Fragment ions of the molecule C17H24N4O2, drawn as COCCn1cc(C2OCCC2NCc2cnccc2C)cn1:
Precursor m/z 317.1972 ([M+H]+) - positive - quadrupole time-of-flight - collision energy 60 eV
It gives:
strong (>30%): 106.065
medium (5-30%): 77.039 78.034 79.054
weak (<5%): 80.049 124.112
CCS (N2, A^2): 169.0
